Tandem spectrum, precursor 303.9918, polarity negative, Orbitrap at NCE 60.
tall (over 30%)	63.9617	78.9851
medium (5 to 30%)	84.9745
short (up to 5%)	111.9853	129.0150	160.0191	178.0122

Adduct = [M-H]-
Formula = C11H9F2NO3S2
Precursor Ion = C11H8F2NO3S2-
Smiles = CS(=O)(=O)Nc1sccc1Oc1ccc(F)cc1F
